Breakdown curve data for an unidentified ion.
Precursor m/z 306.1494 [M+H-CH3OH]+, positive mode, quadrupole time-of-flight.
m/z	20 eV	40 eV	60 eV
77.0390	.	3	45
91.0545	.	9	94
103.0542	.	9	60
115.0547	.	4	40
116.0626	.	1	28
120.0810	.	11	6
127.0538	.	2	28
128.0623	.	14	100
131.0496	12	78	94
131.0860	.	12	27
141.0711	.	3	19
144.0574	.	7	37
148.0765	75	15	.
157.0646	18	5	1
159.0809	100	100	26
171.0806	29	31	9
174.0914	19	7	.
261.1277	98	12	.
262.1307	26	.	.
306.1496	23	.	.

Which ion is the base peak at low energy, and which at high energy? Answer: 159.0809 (C11H11O+) and 128.0623 (C10H8+), respectively.
Q: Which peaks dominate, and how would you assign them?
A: 174.0914 C11H12NO+; 159.0809 C11H11O+; 157.0646 C11H9O+; 148.0765 C9H10NO+; 144.0574 C10H8O+; 141.0711 C11H9+; 131.0860 C10H11+; 131.0496 C9H7O+
Q: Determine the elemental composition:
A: C21H23NO3
Q: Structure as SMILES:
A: COCc1cccc(CC(=O)NC(C)c2oc3ccccc3c2C)c1
